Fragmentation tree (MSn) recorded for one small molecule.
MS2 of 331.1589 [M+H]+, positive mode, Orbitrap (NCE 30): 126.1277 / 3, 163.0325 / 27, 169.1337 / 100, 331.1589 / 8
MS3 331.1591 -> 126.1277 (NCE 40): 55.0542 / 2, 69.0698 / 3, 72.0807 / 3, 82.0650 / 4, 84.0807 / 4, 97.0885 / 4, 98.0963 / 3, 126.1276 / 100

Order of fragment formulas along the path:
C17H23N4OS+ -(C9H7N3OS)-> C8H16N+
Suggest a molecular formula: C17H22N4OS
Structure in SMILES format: CCN1CCC(CNC(=O)c2nc(-c3ccccc3)ns2)CC1
